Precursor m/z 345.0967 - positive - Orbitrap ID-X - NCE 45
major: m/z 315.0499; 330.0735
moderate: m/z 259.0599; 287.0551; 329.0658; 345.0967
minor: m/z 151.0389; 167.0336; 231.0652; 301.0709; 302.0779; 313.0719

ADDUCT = [M+H]+
NEUTRAL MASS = 344.0896
CANDIDATE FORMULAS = C18H16O7 (-0.5 ppm), C14H13ClN8O (-1.9 ppm), C13H25ClO4S2 (+3.3 ppm), C17H14F2N4S (-3.8 ppm), C11H13F5N4O3 (-3.9 ppm); 50 CHNOPSFCl formulas within 5 ppm
FORMULA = C18H16O7
PRECURSOR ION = C18H17O7+
NEUTRAL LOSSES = CH3 (a methyl radical) to 330.0735
NP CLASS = Shikimates and Phenylpropanoids > Flavonoids
NAME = Ayanin
SMILES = Oc1cc(OC)cc2oc(-c3ccc(OC)c(O)c3)c(OC)c(=O)c12
REPORTED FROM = Melicope semecarpifolia, Kaempferia parviflora, Heliotropium chenopodiaceum, Distemonanthus benthamianus, among others
